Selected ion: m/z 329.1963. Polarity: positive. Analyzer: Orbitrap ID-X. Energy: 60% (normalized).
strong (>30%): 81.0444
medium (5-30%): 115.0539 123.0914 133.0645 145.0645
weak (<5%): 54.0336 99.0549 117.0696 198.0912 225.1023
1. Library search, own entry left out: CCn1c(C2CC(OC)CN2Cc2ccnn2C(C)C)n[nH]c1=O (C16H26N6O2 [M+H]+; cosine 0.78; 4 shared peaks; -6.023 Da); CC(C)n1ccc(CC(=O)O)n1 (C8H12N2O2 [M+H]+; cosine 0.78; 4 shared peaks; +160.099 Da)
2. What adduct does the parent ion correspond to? [M+H]+
3. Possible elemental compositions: C13H25ClN8 (-0.1 ppm), C15H28ClF3N2 (-0.9 ppm), C15H30F2O3S (+2.0 ppm), C18H24N4O2 (-2.7 ppm), C11H29FN6S2 (+3.4 ppm); 17 CHNOPSFCl formulas within 5 ppm
4. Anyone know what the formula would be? C18H24N4O2
5. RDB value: 9
6. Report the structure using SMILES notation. COc1cccc2c1CCC2(N)C(=O)NCc1ccn(C(C)C)n1
